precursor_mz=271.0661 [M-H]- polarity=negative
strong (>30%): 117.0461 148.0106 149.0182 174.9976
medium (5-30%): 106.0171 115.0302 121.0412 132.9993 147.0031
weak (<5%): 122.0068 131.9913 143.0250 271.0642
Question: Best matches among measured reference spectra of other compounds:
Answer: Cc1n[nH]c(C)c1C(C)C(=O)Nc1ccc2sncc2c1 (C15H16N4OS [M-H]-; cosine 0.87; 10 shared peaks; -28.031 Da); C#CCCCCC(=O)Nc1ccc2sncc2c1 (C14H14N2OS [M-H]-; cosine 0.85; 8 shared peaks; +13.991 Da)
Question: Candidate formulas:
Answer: C13H18ClO2P (+0.3 ppm), C13H12N4OS (+0.7 ppm), C15H13ClN2O (+6.4 ppm), C9H20O5S2 (-6.8 ppm); 32 CHNOPSFCl formulas within 10 ppm
Question: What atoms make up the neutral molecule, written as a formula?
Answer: C13H12N4OS
Question: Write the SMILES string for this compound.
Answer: n1cc(CC(=O)Nc2ccc3sncc3c2)cn1C
Question: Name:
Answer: N-(1,2-benzothiazol-5-yl)-2-(1-methyl-1H-pyrazol-4-yl)acetamide
Question: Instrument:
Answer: Bruker timsTOF Pro 2
Question: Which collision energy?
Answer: 40 eV
Question: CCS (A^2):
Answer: 167.1
